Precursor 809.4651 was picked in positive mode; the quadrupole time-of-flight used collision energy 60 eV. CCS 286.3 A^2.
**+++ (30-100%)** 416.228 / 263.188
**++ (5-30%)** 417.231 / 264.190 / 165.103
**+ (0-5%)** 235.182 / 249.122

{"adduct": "[2M+Na]+", "formula": "C19H31N5O4", "precursor_ion": "C38H62N10NaO8+", "smiles": "CC(C)CCn1cc(C(=O)N2CCCCC2COC(=O)N2CCOCC2)nn1", "name": "{1-[1-(3-methylbutyl)-1H-1,2,3-triazole-4-carbonyl]piperidin-2-yl}methyl morpholine-4-carboxylate"}
